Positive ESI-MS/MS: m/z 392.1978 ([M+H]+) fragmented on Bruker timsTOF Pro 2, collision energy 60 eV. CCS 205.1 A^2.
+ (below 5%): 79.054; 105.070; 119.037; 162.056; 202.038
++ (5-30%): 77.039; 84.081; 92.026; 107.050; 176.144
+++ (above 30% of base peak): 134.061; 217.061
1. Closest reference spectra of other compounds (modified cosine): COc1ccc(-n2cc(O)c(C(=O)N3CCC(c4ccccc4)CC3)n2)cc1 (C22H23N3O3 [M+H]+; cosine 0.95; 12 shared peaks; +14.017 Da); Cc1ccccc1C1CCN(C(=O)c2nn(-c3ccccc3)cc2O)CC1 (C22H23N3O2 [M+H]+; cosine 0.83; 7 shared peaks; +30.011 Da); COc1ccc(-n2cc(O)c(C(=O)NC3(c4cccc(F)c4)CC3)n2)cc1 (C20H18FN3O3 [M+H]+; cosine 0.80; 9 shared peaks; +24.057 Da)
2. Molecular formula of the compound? C23H25N3O3
3. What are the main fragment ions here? 217.061 C11H9N2O3+, 176.144 C12H18N+, 107.050 C7H7O+, 92.026 C4H2N3+, 84.081 C5H10N+, 77.039 C6H5+
4. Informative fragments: 84.081 = tetrahydropyridinium (piperidine type), 77.039 = phenyl
5. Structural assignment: COc1ccc(-n2cc(O)c(C(=O)N3CCC(c4ccccc4C)CC3)n2)cc1
6. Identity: 1-(4-methoxyphenyl)-3-[4-(2-methylphenyl)piperidine-1-carbonyl]-1H-pyrazol-4-ol
